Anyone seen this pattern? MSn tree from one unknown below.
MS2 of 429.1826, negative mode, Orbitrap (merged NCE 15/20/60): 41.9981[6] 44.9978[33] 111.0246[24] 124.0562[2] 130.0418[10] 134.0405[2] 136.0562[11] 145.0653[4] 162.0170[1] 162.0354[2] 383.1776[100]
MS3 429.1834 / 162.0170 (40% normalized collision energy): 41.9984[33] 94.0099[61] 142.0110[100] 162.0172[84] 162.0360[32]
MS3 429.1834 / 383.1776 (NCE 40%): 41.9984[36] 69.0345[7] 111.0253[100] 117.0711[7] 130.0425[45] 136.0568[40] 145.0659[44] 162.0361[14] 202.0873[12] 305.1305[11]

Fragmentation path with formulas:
C23H26FN2O5-, minus CH2O2 gives C22H24FN2O3-
- Which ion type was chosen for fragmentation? [M+HCOO]-
- Provide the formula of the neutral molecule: C22H25FN2O3
- Any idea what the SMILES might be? O=C(NCC1(C(O)c2ccccc2)CC1)c1cc(F)ccc1N1CCOCC1
